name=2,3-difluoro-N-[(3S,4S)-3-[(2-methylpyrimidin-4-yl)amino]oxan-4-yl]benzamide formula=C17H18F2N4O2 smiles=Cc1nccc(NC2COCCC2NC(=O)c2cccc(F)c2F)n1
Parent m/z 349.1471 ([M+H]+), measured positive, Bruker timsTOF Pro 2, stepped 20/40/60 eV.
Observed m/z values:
strong (>30%): 141.0155 349.1477
medium (5-30%): 83.0494 110.0720 113.0204 122.0720 136.0875 162.1035 164.0826 192.1139
weak (<5%): 69.0450 93.0453 95.0607 109.0765 174.1032 331.1369
